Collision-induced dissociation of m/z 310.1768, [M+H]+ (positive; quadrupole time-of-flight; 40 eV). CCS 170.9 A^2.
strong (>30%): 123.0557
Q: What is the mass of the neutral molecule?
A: 309.1689
Q: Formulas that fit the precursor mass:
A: C15H23N3O4 (+2.2 ppm), C13H25F2N3OS (+2.9 ppm), C14H26F2NO2P (+8.4 ppm); 20 CHNOPSFCl formulas within 10 ppm
Q: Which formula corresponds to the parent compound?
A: C15H23N3O4
Q: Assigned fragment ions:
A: 123.0557 C6H7N2O+
Q: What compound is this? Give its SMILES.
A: CCOC1CC(NC(=O)c2cn(C)nc2C)(C(=O)O)C1(C)C
